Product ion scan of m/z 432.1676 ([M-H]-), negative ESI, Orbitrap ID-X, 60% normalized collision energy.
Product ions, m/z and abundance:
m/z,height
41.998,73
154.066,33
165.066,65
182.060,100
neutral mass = 433.1750
formula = C23H23N5O4
fragments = 165.066 C8H9N2O2-; 41.998 CNO-
rdbe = 15
smiles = Cc1ccc(-c2cc(C(=O)NCC3CCCC34NC(=O)NC4=O)c3c(C)noc3n2)cc1
